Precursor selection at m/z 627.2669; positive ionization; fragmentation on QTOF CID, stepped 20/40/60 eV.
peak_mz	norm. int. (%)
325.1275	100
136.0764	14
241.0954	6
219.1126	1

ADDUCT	[2M+Na]+
FORMULA	C15H18N4O3
PRECURSOR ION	C30H36N8NaO6+
FRAGMENTS	325.1275 C15H18N4NaO3+, 241.0954 C12H14N2NaO2+, 136.0764 C8H10NO+
GROUPS	methoxy; urea; benzene ring
SMILES	COc1ccccc1C(NC(=O)NC1CC1)c1noc(C)n1
